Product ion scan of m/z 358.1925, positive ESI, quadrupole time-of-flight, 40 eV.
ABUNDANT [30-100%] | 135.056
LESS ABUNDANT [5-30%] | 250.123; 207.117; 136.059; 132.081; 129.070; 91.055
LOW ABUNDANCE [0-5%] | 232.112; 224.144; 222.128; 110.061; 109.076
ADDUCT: [M+H]+
FRAGMENTS: 250.123 C17H16NO+; 135.056 C7H7N2O+; 91.055 C7H7+
FORMULA: C23H23N3O
SMILES: Cc1cc(NC(=O)N2CCc3ccccc3C2Cc2ccccc2)ccn1
